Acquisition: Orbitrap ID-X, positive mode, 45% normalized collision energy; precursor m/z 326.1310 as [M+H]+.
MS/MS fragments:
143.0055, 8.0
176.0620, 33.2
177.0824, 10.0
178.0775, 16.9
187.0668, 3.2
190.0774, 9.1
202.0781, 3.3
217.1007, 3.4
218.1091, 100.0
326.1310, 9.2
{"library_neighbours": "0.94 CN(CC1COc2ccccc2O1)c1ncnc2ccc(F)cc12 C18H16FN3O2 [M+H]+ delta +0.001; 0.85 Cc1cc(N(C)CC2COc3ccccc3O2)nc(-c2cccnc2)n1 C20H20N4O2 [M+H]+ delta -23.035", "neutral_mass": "325.1227", "candidate_formulas": "C15H17F2N3O3 (-0.2 ppm), C12H21ClF5NO (+1.7 ppm), C8H17F2N9OS (-2.3 ppm), C18H16FN3O2 (+3.3 ppm); 25 CHNOPSFCl formulas within 5 ppm", "formula": "C18H16FN3O2", "precursor_ion": "C18H17FN3O2+", "smiles": "Cc1cc2cc(NC(=O)C(=O)NCc3ccc(F)cc3)ccc2[nH]1"}
